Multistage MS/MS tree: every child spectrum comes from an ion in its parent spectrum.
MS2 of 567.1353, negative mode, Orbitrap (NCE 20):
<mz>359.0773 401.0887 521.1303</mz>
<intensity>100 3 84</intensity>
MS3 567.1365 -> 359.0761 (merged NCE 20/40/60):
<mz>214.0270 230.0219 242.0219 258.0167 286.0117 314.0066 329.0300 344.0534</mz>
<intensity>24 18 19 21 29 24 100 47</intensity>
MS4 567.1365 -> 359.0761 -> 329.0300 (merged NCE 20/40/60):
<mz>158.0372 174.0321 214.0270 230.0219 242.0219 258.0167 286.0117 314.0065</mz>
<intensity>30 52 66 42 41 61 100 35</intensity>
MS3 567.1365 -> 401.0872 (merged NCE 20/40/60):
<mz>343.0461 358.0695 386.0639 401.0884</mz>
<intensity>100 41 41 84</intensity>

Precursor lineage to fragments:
C25H27O15- -(C7H12O7)-> C18H15O8- -(C2H6)-> C16H9O8-
C25H27O15- -(C5H10O6)-> C20H17O9-
Which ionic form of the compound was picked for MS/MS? [M+HCOO]-. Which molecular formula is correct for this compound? C24H26O13. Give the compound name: Iridin. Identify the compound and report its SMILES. COc1cc(-c2coc3cc(OC4OC(CO)C(O)C(O)C4O)c(OC)c(O)c3c2=O)cc(O)c1OC. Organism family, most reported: Iridaceae.
